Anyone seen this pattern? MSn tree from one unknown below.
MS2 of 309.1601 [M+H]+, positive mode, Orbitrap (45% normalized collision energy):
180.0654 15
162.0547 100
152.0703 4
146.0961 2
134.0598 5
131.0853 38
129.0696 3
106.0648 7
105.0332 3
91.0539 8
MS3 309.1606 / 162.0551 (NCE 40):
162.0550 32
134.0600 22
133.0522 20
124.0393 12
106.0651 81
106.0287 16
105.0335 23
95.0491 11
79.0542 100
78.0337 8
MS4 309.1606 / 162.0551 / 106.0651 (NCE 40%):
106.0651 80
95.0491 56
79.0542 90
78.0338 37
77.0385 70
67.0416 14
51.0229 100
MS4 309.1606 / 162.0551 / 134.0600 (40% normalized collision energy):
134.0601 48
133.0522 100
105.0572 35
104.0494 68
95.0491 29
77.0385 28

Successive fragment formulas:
C19H21N2O2+, minus C10H13N gives C9H8NO2+, minus C2O2 gives C7H8N+
C19H21N2O2+, minus C10H13N gives C9H8NO2+, minus CO gives C8H8NO+
What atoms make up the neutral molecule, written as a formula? C19H20N2O2
Resolved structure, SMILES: O=C(c1cccc2c1OCCN2)N1CCC(c2ccccc2)C1
